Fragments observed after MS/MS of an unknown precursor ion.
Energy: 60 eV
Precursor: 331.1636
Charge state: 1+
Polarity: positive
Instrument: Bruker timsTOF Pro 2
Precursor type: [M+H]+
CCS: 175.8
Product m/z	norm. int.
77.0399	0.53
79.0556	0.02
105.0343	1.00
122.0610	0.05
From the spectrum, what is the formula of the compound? C16H21F3N2O2. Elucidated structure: CCCN(CC(F)(F)F)C(=O)CC(C)NC(=O)c1ccccc1.
